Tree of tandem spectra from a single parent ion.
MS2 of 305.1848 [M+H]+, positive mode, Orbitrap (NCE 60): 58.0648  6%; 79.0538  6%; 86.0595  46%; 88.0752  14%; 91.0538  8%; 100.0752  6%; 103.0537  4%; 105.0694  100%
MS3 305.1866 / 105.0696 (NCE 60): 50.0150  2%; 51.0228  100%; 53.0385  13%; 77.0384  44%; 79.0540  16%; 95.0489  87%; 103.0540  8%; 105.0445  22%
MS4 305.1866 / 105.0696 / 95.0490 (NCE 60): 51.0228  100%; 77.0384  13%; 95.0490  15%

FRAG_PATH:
C17H25N2O3+, minus C9H16N2O3 gives C8H9+
- Assigned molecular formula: C17H24N2O3
- Tentative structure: O1CCN(C(C)c2ccccc2)CC1C(=O)N1CCOCC1
- Which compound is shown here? 2-(morpholine-4-carbonyl)-4-(1-phenylethyl)morpholine
